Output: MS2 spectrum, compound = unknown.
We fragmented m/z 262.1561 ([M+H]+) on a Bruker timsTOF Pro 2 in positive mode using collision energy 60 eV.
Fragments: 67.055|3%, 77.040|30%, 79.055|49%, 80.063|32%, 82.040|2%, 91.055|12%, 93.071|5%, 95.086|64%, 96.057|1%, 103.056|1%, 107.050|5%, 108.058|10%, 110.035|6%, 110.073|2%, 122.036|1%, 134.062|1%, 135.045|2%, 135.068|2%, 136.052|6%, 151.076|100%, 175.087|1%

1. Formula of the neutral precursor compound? C14H19N3O2
2. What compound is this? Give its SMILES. CCc1cc(C(=O)Nc2cnn(CC)c2)oc1CC
3. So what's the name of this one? 4,5-diethyl-N-(1-ethyl-1H-pyrazol-4-yl)furan-2-carboxamide
